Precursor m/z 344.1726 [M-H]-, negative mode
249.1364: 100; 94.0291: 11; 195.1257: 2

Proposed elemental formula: C17H23N5O3. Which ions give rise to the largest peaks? 249.1364 C12H17N4O2-; 94.0291 C5H4NO-. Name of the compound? 1-{3-oxo-3-[2-(3-propyl-1H-1,2,4-triazol-5-yl)morpholin-4-yl]propyl}-1,2-dihydropyridin-2-one. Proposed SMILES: CCCc1n[nH]c(C2CN(C(=O)CCn3ccccc3=O)CCO2)n1. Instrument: Bruker timsTOF Pro 2. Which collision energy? 20 eV. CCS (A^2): 194.6.
